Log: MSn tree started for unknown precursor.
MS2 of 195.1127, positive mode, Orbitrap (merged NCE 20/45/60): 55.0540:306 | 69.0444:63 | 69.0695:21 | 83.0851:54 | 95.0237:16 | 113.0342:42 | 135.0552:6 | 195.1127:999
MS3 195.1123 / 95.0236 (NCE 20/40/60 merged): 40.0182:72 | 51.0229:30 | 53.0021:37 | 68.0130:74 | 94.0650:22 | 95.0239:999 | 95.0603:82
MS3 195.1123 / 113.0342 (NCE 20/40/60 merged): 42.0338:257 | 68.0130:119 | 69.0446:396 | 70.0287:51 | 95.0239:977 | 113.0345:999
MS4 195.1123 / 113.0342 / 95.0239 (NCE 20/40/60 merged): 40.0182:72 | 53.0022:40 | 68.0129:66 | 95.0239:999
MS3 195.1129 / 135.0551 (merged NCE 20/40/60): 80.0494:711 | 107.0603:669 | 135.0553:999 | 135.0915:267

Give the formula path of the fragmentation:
C10H15N2O2+, minus C6H12O gives C4H3N2O+
C10H15N2O2+, minus C6H10 gives C4H5N2O2+, minus H2O gives C4H3N2O+
C10H15N2O2+, minus C3H8O gives C7H7N2O+
ADDUCT: [M+H]+
FORMULA: C10H14N2O2
NAME: 3-cyclohexyl-1H-pyrazole-4-carboxylic acid
SMILES: C1CCCCC1c1[nH]ncc1C(=O)O
